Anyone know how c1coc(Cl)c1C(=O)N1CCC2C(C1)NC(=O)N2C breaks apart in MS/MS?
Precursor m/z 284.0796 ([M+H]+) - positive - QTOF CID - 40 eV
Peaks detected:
intense (> 30 %): [128.975 [C5H2ClO2+]]
moderate (5–30 %): [72.984 [C3H2Cl+], 86.963]
faint (≤ 5 %): [100.980 [C4H2ClO+]]
